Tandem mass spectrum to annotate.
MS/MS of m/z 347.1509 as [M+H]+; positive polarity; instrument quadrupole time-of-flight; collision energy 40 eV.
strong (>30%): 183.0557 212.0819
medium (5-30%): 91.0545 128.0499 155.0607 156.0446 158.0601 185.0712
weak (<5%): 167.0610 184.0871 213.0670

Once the [M+H]+ adduct is accounted for, M = 347.1509 - 1.0073 = 346.1436 Da.
Filtering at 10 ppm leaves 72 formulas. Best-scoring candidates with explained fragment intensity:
C17H19FN4O3 -1.4 ppm, 100%
C20H18N4O2 +1.9 ppm, 100%
C10H16F2N10O2 +3.0 ppm, 97%
C10H19FN10OS -3.4 ppm, 90%
Tied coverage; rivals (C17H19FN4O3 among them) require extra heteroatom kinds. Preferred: C20H18N4O2, +1.9 ppm, RDBE 14.
Fragment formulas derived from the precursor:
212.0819 C12H10N3O+, loss of C8H9NO
185.0712 C11H9N2O+, loss of C9H10N2O
184.0871 C11H10N3+, loss of C9H9NO2
183.0557 C11H7N2O+, loss of C9H12N2O
155.0607 C10H7N2+, loss of C10H12N2O2
128.0499 C9H6N+, loss of C11H13N3O2
91.0545 C7H7+, loss of C13H12N4O2; benzyl/tropylium
Compound: O=C(CNC(=O)c1ccccc1-c1cncnc1)NCc1ccccc1; Formula: C20H18N4O2
